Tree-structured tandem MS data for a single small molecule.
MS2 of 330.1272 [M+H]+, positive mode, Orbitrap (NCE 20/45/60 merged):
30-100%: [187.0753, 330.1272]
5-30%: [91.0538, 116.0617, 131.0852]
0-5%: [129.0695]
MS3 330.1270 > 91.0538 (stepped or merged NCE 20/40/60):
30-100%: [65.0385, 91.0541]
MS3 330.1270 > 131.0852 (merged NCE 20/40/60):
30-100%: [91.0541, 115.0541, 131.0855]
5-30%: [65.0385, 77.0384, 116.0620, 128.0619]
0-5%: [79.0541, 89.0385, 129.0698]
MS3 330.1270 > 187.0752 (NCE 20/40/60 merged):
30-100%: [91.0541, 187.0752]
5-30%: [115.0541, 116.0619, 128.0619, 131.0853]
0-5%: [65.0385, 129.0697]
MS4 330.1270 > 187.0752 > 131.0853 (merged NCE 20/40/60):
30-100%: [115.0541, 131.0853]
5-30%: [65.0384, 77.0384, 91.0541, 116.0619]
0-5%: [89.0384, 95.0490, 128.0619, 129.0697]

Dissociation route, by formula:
C17H20N3O2S+ -(C7H9N3O2S)-> C10H11+
C17H20N3O2S+ -(C5H9N3S)-> C12H11O2+ -(C2O2)-> C10H11+
Which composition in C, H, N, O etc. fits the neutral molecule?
C17H19N3O2S
Best-matching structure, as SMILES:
c12cc(C)c(C)cc1c(C)c(C(=O)Nc1nnc(CCC)s1)o2
